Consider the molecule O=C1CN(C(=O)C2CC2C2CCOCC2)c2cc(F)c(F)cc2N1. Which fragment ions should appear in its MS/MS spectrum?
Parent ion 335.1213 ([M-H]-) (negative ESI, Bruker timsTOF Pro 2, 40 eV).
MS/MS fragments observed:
Tall (over 30%)	153.0268 [C7H3F2N2-] 181.0219 [C8H3F2N2O-] 183.0368 [C11H4FN2-] 335.1215 [C17H17F2N2O3-]
Medium (5 to 30%)	165.0262 [C8H3F2N2-] 168.0142 [C7H2F2N2O-] 169.0209 277.1140 [C15H15F2N2O-] 307.1255 [C16H17F2N2O2-]
Short (up to 5%)	138.0157 [C7H2F2N-] 155.0431 [C7H5F2N2-] 169.0869
Collision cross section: 190.9
